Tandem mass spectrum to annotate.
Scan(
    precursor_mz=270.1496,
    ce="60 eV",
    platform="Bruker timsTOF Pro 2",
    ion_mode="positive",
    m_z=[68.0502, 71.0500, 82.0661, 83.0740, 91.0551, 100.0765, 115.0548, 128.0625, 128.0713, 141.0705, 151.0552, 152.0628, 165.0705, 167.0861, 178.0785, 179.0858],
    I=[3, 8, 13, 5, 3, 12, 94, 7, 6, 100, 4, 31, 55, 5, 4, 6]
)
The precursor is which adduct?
[M+H]+
Anyone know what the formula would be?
C17H19NO2
Structure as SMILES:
C(c1ccc2ccccc2c1)C1CCCN1CC(=O)O
Compound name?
2-{2-[(naphthalen-2-yl)methyl]pyrrolidin-1-yl}acetic acid
